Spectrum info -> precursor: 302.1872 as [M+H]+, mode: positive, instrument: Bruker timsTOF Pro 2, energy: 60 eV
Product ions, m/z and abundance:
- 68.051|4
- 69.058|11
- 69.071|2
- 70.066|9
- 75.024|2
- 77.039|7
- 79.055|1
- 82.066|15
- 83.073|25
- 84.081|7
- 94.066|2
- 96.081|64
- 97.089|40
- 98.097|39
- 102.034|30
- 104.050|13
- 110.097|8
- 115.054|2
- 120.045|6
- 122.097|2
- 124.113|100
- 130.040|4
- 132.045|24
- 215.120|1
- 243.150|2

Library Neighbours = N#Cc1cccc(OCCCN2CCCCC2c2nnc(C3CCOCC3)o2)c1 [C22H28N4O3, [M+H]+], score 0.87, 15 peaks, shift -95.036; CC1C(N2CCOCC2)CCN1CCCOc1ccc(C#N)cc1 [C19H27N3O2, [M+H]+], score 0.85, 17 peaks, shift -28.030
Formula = C17H23N3O2
Precursor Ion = C17H24N3O2+
Fragments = 124.113 C8H14N+, 97.089 C6H11N+, 96.081 C6H10N+
Smiles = N#Cc1cccc(OCCCN2CCCCC2CC(N)=O)c1
